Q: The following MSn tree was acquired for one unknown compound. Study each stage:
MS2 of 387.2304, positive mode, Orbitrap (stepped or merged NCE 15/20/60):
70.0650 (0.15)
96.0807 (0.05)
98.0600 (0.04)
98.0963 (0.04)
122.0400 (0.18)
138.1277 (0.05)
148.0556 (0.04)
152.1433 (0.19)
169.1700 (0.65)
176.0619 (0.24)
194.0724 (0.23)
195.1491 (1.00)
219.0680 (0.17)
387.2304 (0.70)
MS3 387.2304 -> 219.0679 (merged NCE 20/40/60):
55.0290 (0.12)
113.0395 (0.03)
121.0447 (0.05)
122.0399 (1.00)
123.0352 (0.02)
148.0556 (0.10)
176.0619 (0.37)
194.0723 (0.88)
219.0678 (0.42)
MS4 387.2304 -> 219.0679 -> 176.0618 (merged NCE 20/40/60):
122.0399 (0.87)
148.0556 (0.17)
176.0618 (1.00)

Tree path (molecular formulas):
C20H28FN6O+ -(C10H20N2)-> C10H8FN4O+ -(CHNO)-> C9H7FN3+
What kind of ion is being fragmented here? [M+H]+
Formula: C20H27FN6O
Name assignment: N-{[3-(4-fluorophenyl)-1H-1,2,4-triazol-5-yl]methyl}-3-(1-methylpiperidin-4-yl)pyrrolidine-1-carboxamide
Structural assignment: CN1CCC(C2CCN(C(=O)NCc3nc(-c4ccc(F)cc4)n[nH]3)C2)CC1
